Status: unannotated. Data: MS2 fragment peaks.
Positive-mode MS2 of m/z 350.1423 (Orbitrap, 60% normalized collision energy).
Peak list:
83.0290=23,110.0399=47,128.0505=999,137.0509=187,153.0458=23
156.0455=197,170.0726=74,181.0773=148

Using [M+H]+, the arithmetic 350.1423 - 1.0073 gives 349.1350 Da for M.
Mass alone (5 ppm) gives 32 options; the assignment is C16H17F2N5O2, error 0.0 ppm, RDBE 10.
Fragment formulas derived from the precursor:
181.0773 C9H10FN2O+, loss of C7H8FN3O
170.0726 C7H9FN3O+, loss of C9H9FN2O
137.0509 C7H6FN2+, loss of C9H12FN3O2
110.0399 C6H5FN+, loss of C10H13FN4O2
Each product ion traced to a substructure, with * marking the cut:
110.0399 *c1cc(C)c(F)cn1
Final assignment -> 5-fluoro-2-[4-(5-fluoro-4-methylpyridine-2-carbonyl)piperazin-1-yl]-6-methyl-3,4-dihydropyrimidin-4-one, C16H17F2N5O2, Cc1cc(C(=O)N2CCN(c3nc(C)c(F)c(=O)[nH]3)CC2)ncc1F
